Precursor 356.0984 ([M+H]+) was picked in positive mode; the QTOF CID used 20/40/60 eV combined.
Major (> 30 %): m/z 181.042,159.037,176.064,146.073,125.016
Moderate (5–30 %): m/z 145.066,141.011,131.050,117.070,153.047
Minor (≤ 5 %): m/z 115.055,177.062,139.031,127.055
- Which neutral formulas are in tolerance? C14H21ClF2NO3P (-1.2 ppm), C16H16ClF2N3O2 (+3.4 ppm), C9H19ClN7O4P (-3.8 ppm), C11H14ClF4N7 (-6.8 ppm), C10H19FN5O4PS (+9.0 ppm); 102 CHNOPSFCl formulas within 10 ppm
- What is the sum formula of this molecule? C16H16ClF2N3O2
- Major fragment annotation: 141.011 C7H6ClO+, 117.070 C9H9+, 115.055 C9H7+
- Connectivity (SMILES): O=C(NC1CCCOc2cc(Cl)ccc21)c1ccn(CC(F)F)n1
